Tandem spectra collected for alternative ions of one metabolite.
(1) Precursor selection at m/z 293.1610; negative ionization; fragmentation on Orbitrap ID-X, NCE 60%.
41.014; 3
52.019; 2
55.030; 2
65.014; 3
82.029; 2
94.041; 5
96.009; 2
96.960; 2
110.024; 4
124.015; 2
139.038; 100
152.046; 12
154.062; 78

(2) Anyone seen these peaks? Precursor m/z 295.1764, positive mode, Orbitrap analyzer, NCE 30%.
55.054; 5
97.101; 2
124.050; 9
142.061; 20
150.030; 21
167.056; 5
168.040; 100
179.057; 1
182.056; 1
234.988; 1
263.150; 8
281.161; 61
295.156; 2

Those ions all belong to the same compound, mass 294.1683 from 293.1610 as [M-H]-; 294.1691 from 295.1764 as [M+H]+.
1. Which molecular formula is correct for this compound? C14H22N4O3
2. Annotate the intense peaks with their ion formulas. from the [M+H]+ precursor, 281.161 C13H21N4O3+; 168.040 C6H6N3O3+; 150.030 C6H4N3O2+; 142.061 C5H8N3O2+; 124.050 C5H6N3O+
3. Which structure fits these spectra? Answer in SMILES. COC(=O)c1cc(NC(=O)NCC2(C(C)C)CC2)n(C)n1
